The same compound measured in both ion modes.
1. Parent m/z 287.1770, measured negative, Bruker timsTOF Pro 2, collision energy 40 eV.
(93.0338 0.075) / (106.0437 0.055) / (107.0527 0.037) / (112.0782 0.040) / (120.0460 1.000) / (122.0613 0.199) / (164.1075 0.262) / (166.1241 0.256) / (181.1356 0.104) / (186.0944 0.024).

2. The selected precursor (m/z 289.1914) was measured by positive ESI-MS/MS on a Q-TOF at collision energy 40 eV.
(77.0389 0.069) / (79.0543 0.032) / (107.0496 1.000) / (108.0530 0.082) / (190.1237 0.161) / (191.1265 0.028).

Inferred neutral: 288.1843 from 287.1770 as [M-H]-; 288.1841 from 289.1914 as [M+H]+
{"formula": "C17H24N2O2", "fragments": "from the [M+H]+ precursor, 190.1237 C12H16NO+; 107.0496 C7H7O+; 79.0543 C6H7+; 77.0389 C6H5+", "smiles": "O=C(NCC1CC1)C1(NCc2cccc(O)c2)CCCC1"}
